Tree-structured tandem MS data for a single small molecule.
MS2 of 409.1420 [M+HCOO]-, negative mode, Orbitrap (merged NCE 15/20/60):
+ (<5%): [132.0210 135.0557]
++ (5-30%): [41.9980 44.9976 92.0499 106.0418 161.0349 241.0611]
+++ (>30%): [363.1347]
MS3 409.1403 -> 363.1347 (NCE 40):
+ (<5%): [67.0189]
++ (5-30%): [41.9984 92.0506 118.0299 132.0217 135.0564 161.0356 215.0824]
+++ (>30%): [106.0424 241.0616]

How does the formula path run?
C22H21N2O6- -(CH2O2)-> C21H19N2O4-
What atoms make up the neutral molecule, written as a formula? C21H20N2O4
Inferred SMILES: COc1ccc(CC(=O)Nc2cccc(C(=O)NCc3ccco3)c2)cc1
